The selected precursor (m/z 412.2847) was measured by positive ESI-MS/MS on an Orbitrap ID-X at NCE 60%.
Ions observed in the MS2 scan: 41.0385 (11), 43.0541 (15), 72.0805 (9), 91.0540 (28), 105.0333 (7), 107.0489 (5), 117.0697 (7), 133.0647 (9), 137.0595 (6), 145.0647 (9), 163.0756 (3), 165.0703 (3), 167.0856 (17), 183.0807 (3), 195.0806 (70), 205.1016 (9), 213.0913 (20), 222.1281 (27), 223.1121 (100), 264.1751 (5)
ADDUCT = [M+H]+
CANDIDATE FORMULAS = C17H39FN5O3P (-0.1 ppm), C26H37NO3 (+0.2 ppm), C19H37N7OS (-1.5 ppm); 16 CHNOPSFCl formulas within 5 ppm
FORMULA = C26H37NO3
GROUPS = ester; alcohol; tertiary amine; benzene ring
NAME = Fesoterodine
SMILES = CC(C)C(=O)Oc1ccc(CO)cc1C(CCN(C(C)C)C(C)C)c1ccccc1
